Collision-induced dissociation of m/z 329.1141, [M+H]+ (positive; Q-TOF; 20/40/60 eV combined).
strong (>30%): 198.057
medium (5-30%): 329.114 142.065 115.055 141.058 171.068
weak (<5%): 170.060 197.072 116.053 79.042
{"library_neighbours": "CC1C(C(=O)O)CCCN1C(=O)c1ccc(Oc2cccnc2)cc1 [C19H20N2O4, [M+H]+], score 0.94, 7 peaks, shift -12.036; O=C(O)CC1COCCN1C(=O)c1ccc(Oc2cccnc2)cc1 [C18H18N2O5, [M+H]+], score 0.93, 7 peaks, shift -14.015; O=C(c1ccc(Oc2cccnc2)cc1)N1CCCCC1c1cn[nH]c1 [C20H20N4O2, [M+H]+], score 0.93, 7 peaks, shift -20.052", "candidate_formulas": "C17H16N2O5 (+2.7 ppm), C16H21ClO5 (-2.8 ppm), C9H19Cl2FN8 (-7.8 ppm), C20H18F2S (-8.9 ppm); 67 CHNOPSFCl formulas within 10 ppm", "formula": "C17H16N2O5", "fragments": "198.057 C12H8NO2+; 142.065 C10H8N+; 141.058 C10H7N+", "smiles": "O=C(O)C1CN(C(=O)c2ccc(Oc3cccnc3)cc2)CCO1"}
